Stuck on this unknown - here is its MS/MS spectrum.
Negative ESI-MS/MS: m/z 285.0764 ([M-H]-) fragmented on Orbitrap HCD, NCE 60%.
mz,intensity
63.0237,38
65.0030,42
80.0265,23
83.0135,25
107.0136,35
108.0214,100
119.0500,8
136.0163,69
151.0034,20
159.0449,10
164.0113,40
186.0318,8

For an [M-H]- ion, the uncharged species has mass 285.0764 + 1.0073 = 286.0837 Da.
Of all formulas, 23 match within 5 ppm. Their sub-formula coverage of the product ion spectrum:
C14H16F2O2S -0.8 ppm, 100%
C16H14O5 -1.6 ppm, 100%
C10H15N4O4P +2.0 ppm, 100%
C9H11FN6O4 +3.8 ppm, 100%
Rather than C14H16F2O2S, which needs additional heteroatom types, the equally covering C16H14O5 is selected (-1.6 ppm, RDBE 10).
Peak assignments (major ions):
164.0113 C8H4O4-, loss of C8H9O
159.0449 C10H7O2-, loss of C6H6O3
151.0034 C7H3O4-, loss of C9H10O
136.0163 C7H4O3-, loss of C9H9O2
119.0500 C8H7O-, loss of C8H6O4
108.0214 C6H4O2-, loss of C10H9O3
107.0136 C6H3O2-, loss of C10H10O3
80.0265 C5H4O-, loss of C11H9O4
63.0237 C5H3-, loss of C11H10O5
It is Isosakuranetin, C16H14O5; SMILES string COc1ccc(C2CC(=O)c3c(O)cc(O)cc3O2)cc1.
Biosynthetic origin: Shikimates and Phenylpropanoids > Flavonoids > Flavanones
Organisms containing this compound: Chromolaena odorata, Artemisia campestris, Populus tremuloides, Populus grandidentata, among others
